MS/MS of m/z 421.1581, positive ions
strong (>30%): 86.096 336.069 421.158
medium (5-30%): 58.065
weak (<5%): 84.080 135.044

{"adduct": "[M+H]+", "candidate_formulas": "C24H24N2O3S (+0.1 ppm), C16H25F5N2O3S (+0.5 ppm), C25H17FN6 (+2.3 ppm), C15H24N4O10 (+3.8 ppm); 95 CHNOPSFCl formulas within 5 ppm", "formula": "C24H24N2O3S", "fragments": "336.069 C19H14NO3S+, 86.096 C5H12N+, 58.065 C3H8N+", "neutral_losses": "C5H11N (piperidine) to 336.069", "class": "Benzopyrans / 1-benzopyrans", "smiles": "c12ccccc1nc(-c1coc3c(CN4CCCCC4)c(O)c(CC)cc3c1=O)s2", "name": "SZL P1-41", "instrument": "Orbitrap ID-X", "collision_energy": "NCE 20"}
